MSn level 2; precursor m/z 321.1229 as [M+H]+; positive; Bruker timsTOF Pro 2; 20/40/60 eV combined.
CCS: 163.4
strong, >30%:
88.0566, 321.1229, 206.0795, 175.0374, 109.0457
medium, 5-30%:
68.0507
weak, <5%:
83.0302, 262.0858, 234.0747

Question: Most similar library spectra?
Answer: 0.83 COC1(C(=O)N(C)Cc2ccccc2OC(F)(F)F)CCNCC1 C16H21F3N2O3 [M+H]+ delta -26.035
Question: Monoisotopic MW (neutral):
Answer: 320.1148
Question: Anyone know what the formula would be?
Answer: C14H16F4N2O2
Question: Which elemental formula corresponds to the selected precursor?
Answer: C14H17F4N2O2+
Question: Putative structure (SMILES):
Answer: CN(Cc1ccccc1OC(F)(F)F)C(=O)C1CC(F)CN1
